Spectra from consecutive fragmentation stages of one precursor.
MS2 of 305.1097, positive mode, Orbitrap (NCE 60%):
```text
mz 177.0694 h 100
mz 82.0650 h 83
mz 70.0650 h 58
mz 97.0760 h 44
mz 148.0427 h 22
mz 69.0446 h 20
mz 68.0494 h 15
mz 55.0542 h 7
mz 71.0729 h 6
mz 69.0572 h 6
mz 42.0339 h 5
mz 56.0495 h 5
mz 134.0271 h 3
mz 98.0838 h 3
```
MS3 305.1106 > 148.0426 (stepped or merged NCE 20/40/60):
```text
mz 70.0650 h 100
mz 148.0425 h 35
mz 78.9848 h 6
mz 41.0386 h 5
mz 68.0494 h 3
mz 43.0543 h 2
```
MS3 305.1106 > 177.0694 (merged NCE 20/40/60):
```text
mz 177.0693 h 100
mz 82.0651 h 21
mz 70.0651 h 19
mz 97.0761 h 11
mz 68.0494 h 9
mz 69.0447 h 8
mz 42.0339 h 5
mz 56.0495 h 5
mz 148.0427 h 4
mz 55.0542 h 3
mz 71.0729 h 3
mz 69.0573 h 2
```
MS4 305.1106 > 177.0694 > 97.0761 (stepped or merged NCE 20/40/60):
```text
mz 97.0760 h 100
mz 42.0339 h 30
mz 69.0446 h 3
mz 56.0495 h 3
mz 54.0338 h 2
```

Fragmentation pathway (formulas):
C11H21N4O2S2+ -(C6H11N3S)-> C5H10NO2S+
C11H21N4O2S2+ -(C5H8N2S)-> C6H13N2O2S+ -(CH4O2S)-> C5H9N2+
ADDUCT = [M+H]+
FORMULA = C11H20N4O2S2
SMILES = CC(C)c1nsc(CN2CCC(NS(C)(=O)=O)C2)n1
